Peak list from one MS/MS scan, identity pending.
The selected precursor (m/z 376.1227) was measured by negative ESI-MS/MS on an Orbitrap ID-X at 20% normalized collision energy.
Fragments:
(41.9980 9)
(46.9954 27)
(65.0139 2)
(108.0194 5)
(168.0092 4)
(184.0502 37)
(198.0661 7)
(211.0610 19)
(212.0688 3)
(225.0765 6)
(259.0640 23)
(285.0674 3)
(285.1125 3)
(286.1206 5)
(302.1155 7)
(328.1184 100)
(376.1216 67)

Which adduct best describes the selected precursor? [M-H]-. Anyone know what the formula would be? C20H19N5OS. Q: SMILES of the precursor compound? CSc1nn(Cc2ccccc2)c(N)c1-c1nc(-c2cccc(C)c2)no1.
